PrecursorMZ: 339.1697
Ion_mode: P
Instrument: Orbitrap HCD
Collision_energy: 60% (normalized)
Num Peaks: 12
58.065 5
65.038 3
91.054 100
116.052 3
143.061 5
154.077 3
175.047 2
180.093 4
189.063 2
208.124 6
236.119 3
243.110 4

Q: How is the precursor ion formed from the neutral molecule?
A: [M+H]+
Q: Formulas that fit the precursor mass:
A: C18H24F2N2S (-1.2 ppm), C12H23F5N2O3 (-1.4 ppm), C20H22N2O3 (-1.8 ppm), C13H22N8OS (-3.9 ppm), C14H28Cl2N4O (-4.7 ppm); 23 CHNOPSFCl formulas within 5 ppm
Q: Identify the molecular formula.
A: C20H22N2O3
Q: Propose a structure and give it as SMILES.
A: C1C(=O)N(c2ccc(OCC)cc2)C(=O)C1N(C)Cc1ccccc1
